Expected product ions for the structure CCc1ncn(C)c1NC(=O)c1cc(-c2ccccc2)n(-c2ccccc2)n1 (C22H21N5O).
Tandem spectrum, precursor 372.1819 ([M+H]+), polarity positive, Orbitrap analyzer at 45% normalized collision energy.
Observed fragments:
large (30-100%) | 152.081 / 221.107 / 247.086 / 265.097
medium (5-30%) | 109.076 / 194.096 / 372.181
